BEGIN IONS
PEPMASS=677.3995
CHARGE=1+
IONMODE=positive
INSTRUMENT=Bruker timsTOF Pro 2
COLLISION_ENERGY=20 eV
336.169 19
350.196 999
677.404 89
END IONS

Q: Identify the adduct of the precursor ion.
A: [2M+Na]+
Q: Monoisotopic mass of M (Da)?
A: 327.2059
Q: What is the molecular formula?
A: C18H25N5O
